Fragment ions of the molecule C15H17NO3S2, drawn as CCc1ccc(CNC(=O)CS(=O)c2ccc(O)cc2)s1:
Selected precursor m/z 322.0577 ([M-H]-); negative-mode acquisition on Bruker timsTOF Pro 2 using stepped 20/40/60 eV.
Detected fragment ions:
strong (>30%): 139.9938
medium (5-30%): 138.9859 137.0064
weak (<5%): 92.0276 108.0219
CCS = 174.7
